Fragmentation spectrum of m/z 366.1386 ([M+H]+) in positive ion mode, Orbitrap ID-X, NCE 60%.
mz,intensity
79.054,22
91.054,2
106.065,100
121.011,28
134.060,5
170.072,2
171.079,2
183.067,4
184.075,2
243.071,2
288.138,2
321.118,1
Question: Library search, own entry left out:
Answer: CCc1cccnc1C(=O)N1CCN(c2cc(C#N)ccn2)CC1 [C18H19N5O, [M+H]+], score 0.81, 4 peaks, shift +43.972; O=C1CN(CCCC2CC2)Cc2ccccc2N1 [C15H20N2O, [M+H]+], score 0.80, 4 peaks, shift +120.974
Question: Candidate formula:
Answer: C19H19N5OS
Question: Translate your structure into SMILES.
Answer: CCc1c(C#N)c(SC(C(N)=O)c2ccccc2)nc(N(C)C)c1C#N
